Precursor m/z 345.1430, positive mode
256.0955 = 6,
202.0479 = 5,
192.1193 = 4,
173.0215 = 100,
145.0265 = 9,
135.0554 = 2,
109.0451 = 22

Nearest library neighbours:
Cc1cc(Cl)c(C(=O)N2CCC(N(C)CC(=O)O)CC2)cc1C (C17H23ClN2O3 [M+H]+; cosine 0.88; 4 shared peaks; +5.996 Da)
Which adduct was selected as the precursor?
[M+H]+
State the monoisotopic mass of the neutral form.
344.1348
Which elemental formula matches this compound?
C16H19F3N2O3
What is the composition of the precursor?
C16H20F3N2O3+
Assign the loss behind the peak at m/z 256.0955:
C3H7NO2
2D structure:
CN(CC(=O)O)C1CCN(C(=O)c2cccc(C(F)(F)F)c2)CC1
Instrument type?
Bruker timsTOF Pro 2
CE:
40 eV
CCS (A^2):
182.1
